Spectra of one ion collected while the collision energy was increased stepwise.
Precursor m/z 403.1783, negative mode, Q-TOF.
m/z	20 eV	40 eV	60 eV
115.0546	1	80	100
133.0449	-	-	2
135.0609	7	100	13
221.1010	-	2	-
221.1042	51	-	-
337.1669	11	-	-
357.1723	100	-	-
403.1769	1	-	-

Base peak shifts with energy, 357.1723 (C19H22FN4O2-) first, then 115.0546 (C9H7-) at the top of the ramp.
- What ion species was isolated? [M+HCOO]-
- Fragment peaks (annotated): 357.1723 C19H22FN4O2-; 337.1669 C19H21N4O2-; 221.1042 C10H13N4O2-; 135.0609 C9H8F-; 115.0546 C9H7-
- Formula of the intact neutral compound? C19H23FN4O2
- SMILES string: Cn1cnnc1C1CC(O)C(CNC(=O)CC=Cc2ccccc2F)C1
